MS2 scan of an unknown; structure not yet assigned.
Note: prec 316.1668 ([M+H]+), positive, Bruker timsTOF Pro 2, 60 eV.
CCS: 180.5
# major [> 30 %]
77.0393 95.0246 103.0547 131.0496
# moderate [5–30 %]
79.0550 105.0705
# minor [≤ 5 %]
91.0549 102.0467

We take [M+H]+, so the intact neutral weighs 316.1668 - 1.0073 = 315.1595 Da.
33 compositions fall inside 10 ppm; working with C17H21N3O3 (+3.9 ppm; RDBE 9).
With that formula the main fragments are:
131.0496 C9H7O+, loss of C8H15N3O2
105.0705 C8H9+, loss of C9H13N3O3
103.0547 C8H7+, loss of C9H15N3O3
95.0246 C4H3N2O+, loss of C13H19NO2
77.0393 C6H5+, loss of C11H17N3O3; phenyl
Our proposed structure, CC(C)(C)n1cc(C(=O)NCCc2ccc(C(=O)O)cc2)cn1, matches the formula C17H21N3O3.
